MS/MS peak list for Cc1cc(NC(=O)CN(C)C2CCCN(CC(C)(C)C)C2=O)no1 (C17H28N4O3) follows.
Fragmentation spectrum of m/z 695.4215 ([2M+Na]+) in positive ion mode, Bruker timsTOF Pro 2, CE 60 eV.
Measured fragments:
30-100%: 359.206 | 5-30%: 219.147 233.163 | 0-5%: 190.059 191.129 221.163 328.164
Ion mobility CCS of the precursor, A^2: 286.9
